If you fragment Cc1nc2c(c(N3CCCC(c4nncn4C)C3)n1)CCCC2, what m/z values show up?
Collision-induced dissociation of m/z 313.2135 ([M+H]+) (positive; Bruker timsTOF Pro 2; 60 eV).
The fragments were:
s, 30-100% at m/z 134.072 135.079 150.103.
m, 5-30% at m/z 79.054 80.051 99.092 107.061 108.068 110.071 122.072 136.088 147.093 148.088 162.102 176.117 202.134.
CCS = 172.7
